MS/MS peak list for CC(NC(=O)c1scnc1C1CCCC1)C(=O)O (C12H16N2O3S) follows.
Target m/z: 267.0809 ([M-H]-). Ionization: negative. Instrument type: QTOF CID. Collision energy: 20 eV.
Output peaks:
mz 114.019 intens 25.1
mz 125.043 intens 33.3
mz 152.054 intens 63.2
mz 196.080 intens 3.6
mz 223.091 intens 5.1
mz 267.081 intens 100.0
CCS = 233.7
